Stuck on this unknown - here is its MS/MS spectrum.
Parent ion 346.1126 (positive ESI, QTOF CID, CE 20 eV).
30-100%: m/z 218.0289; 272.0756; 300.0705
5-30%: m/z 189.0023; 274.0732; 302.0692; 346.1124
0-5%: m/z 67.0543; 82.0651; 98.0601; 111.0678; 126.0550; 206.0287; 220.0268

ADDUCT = [M+H]+
FORMULA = C15H20FNO5S
GROUPS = ester; methoxy; sulfonamide; benzene ring; piperidine; aryl fluoride
NAME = ethyl 1-(5-fluoro-2-methoxybenzenesulfonyl)piperidine-4-carboxylate
SMILES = CCOC(=O)C1CCN(S(=O)(=O)c2cc(F)ccc2OC)CC1
